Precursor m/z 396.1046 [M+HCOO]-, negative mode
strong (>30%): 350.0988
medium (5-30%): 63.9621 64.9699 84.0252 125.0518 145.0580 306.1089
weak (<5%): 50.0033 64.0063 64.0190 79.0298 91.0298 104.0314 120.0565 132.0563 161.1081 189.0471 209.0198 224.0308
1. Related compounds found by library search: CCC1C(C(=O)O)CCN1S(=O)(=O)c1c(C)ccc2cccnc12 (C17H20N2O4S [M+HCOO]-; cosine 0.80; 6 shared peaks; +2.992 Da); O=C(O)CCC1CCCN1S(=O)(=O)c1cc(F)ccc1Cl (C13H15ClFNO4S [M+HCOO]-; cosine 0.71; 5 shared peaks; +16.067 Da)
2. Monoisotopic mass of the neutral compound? 351.1064
3. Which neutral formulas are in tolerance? C13H19F2N3O4S (-0.1 ppm), C18H22ClNO2S (+1.2 ppm), C8H14F5N7O3 (-4.1 ppm), C27H13N (+4.6 ppm); 44 CHNOPSFCl formulas within 5 ppm
4. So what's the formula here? C13H19F2N3O4S
5. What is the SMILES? Cc1nn(C)c(S(=O)(=O)N2CCCC(CC(=O)O)C2)c1C(F)F
6. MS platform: Orbitrap ID-X, MSn scans merged into one pseudo-MS2
7. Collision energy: NCE 15/20/40/60 merged
